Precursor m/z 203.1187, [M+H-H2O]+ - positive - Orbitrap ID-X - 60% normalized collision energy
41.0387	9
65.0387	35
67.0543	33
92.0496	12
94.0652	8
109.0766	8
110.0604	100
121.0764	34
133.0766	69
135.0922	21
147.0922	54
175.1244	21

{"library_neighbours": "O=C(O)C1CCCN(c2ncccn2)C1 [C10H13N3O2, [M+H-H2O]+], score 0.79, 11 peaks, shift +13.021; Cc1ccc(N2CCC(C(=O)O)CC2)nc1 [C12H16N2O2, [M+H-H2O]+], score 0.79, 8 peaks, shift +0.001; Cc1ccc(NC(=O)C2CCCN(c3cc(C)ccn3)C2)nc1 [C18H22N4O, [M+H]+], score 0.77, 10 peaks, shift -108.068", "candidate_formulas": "C9H17FN2O3 (-1.5 ppm), C12H16N2O2 (+3.7 ppm), C11H21ClO2 (-4.6 ppm); 4 CHNOPSFCl formulas within 5 ppm", "formula": "C12H16N2O2", "neutral_losses": "CO (carbon monoxide) to 175.1244", "groups": "carboxylic acid, pyridine, piperidine", "smiles": "Cc1ccc(N2CCCC(C(=O)O)C2)nc1", "name": "1-(5-METHYLPYRIDIN-2-YL)PIPERIDINE-3-CARBOXYLIC ACID"}
